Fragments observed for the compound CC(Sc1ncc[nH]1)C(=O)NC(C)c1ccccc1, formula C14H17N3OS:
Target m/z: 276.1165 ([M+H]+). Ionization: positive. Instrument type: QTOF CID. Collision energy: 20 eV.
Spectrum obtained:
| m/z | rel. int. |
|---|---|
| 105.0703 | 55 |
| 122.0967 | 2 |
| 127.0331 | 9 |
| 155.0279 | 100 |
| 157.0245 | 7 |
| 172.0544 | 49 |
| 174.0508 | 3 |
| 276.1166 | 20 |
